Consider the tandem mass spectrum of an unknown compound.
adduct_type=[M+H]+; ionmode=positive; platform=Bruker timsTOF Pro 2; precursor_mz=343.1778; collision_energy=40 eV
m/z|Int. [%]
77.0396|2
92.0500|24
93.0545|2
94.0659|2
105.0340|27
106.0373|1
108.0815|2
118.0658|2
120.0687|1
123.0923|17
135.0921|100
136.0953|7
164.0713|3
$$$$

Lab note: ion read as [M+H]+, so M = 343.1778 - 1.0073 = 342.1705 Da.
Against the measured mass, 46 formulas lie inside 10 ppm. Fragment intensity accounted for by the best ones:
C15H23FN4O4 +0.6 ppm, 100%
C18H22N4O3 +3.9 ppm, 100%
C15H26N4O3S -6.0 ppm, 100%
C12H23N8O2P +6.9 ppm, 100%
Rather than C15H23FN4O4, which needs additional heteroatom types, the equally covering C18H22N4O3 is selected (+3.9 ppm, RDBE 10).
The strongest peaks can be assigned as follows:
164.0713 C9H10NO2+, loss of C9H13N3O
135.0921 C8H11N2+, loss of C10H12N2O3
123.0923 C7H11N2+, loss of C11H12N2O3
105.0340 C7H5O+, loss of C11H18N4O2; benzoyl
92.0500 C6H6N+, loss of C12H17N3O3
Portions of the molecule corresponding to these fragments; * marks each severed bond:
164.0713 *C(CO)NC(=O)c1ccccc1
135.0921 *Cc1cccnc1N(C)C
123.0923 *c1cccnc1N(C)C
105.0340 *C(=O)c1ccccc1
The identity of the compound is CN(C)c1ncccc1CNC(=O)C(CO)NC(=O)c1ccccc1, formula C18H22N4O3.
